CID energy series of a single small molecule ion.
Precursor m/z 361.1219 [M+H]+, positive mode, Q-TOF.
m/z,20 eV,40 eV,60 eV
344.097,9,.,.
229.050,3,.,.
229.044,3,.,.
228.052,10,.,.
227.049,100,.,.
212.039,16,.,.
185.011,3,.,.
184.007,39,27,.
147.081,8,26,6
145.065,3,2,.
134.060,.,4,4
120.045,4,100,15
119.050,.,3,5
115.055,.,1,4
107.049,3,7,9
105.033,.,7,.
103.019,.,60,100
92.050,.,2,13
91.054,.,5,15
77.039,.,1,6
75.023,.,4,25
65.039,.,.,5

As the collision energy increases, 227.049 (C9H11N2O3S+) gives way to 103.019 (C7H3O+) as the dominant ion.
1. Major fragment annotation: 227.049 C9H11N2O3S+, 212.039 C9H10NO3S+, 184.007 C7H6NO3S+, 147.081 C10H11O+, 120.045 C7H6NO+, 103.019 C7H3O+, 92.050 C6H6N+, 91.054 C7H7+
2. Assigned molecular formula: C18H20N2O4S
3. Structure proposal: C=CCOc1ccc(CN(C)S(=O)(=O)c2ccc(C(N)=O)cc2)cc1
4. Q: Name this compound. 4-[methyl({[4-(prop-2-en-1-yloxy)phenyl]methyl})sulfamoyl]benzamide
